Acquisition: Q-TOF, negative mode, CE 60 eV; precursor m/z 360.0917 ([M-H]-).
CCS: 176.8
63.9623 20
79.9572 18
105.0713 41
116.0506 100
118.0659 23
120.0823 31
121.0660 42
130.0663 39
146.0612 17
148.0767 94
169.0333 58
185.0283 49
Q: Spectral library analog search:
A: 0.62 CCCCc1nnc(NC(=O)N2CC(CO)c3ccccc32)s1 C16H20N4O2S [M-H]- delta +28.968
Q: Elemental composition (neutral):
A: C18H19NO5S
Q: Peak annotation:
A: 169.0333 C8H9O2S-; 148.0767 C9H10NO-; 116.0506 C8H6N-
Q: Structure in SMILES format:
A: Cc1cc(S(=O)(=O)N2CC(O)Cc3ccccc32)cc(C(=O)O)c1C
Q: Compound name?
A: 5-[(3-hydroxy-1,2,3,4-tetrahydroquinolin-1-yl)sulfonyl]-2,3-dimethylbenzoic acid
